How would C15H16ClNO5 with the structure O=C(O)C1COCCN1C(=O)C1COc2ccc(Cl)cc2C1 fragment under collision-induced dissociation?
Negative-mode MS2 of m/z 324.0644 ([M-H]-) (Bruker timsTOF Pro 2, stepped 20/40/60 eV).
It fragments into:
strong (>30%): 130.051 167.027 193.006 280.074
medium (5-30%): 211.017 324.064
weak (<5%): 86.061 165.011
